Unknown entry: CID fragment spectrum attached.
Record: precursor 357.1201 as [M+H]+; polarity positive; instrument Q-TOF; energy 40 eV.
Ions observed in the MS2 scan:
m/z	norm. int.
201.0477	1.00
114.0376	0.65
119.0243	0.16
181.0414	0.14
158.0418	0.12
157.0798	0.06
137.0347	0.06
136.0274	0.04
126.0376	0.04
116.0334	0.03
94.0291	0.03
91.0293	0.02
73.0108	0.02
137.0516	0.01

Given [M+H]+, one obtains M = 357.1201 - 1.0073 = 356.1128 Da.
Accurate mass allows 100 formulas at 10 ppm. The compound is C15H18F2N4O2S (+2.7 ppm, 8 rings plus double bonds).
Fragment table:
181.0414 C8H6FN2O2+, loss of C7H13FN2S
158.0418 C7H6F2NO+, loss of C8H13N3OS
157.0798 C7H13N2S+, loss of C8H6F2N2O2
137.0347 C6H5N2O2+, loss of C9H14F2N2S
136.0274 C6H4N2O2+, loss of C9H15F2N2S
119.0243 C6H3N2O+, loss of C9H16F2N2OS
114.0376 C5H8NS+, loss of C10H11F2N3O2
Final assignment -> 1-[6-(2,2-difluoroethoxy)pyridin-2-yl]-3-methyl-3-[2-(5-methyl-1,3-thiazol-2-yl)ethyl]urea, C15H18F2N4O2S, Cc1cnc(CCN(C)C(=O)Nc2cccc(OCC(F)F)n2)s1
